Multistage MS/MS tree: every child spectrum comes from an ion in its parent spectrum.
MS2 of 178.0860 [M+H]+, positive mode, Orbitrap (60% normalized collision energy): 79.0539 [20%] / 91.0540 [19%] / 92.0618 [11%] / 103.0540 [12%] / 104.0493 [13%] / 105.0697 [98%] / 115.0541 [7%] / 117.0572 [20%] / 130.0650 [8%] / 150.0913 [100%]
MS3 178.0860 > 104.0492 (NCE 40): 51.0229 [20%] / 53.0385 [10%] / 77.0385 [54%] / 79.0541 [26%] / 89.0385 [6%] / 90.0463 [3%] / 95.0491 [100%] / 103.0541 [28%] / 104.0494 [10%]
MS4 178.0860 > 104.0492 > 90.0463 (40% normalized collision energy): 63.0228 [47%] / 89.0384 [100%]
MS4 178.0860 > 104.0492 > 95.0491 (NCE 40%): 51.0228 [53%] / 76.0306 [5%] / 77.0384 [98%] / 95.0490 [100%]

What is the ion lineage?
C10H12NO2+ -(C3H6O2)-> C7H6N+ -(N)-> C7H6+
Proposed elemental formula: C10H11NO2. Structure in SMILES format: O=C(O)c1cc2c(cn1)CCCC2.
